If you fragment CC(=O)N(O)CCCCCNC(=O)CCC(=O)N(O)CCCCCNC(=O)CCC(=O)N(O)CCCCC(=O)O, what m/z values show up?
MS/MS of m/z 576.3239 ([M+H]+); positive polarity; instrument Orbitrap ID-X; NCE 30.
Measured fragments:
401.2393(4)
361.2440(2)
334.1971(16)
301.1395(2)
283.1289(3)
243.1340(100)
201.1235(89)
183.1130(3)
165.1024(4)
154.0863(2)
144.1020(7)
102.0913(3)
84.0807(6)
